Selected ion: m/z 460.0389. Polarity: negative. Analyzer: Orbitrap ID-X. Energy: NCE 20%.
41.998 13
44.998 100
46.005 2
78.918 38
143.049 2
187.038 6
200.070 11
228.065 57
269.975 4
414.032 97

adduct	[M+HCOO]-
formula	C20H18BrNO4
diagnostic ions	78.918 = bromide; 41.998 = cyanate
smiles	COc1ccc(Br)c(C(=O)NCC(O)c2ccc(-c3ccco3)cc2)c1
